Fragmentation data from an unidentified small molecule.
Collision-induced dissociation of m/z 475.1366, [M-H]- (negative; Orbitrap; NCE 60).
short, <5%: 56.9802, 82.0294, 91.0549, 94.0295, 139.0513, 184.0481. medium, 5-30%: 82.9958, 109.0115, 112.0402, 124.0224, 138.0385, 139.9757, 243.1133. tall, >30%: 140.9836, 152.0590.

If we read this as [M-H]-, the neutral should be 475.1366 + 1.0073 = 476.1439 Da.
Filtering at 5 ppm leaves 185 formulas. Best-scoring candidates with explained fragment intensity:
C23H28N2O5S2 -0.2 ppm, 100%
C14H30FN6O5PS2 -0.4 ppm, 100%
C13H26F2N8O5S2 +0.7 ppm, 100%
C15H30ClFN6O4S2 -0.8 ppm, 100%
C12H24F3N10O3PS -0.9 ppm, 100%
Fragment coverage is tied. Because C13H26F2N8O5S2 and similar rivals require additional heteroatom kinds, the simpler C23H28N2O5S2 is chosen (-0.2 ppm; RDBE 11).
Consistent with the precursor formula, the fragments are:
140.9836 C6H5S2-, loss of C17H22N2O5
139.9757 C6H4S2-, loss of C17H23N2O5
124.0224 C6H6NS-, loss of C17H21NO5S
109.0115 C6H5S-, loss of C17H22N2O5S
82.9958 C4H3S-, loss of C19H24N2O5S
Substructures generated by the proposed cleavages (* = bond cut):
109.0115 *CC(*)c1cccs1
82.9958 *c1cccs1
Annotated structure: Temocapril (C23H28N2O5S2), CCOC(=O)C(CCc1ccccc1)NC1CSC(c2cccs2)CN(CC(=O)O)C1=O
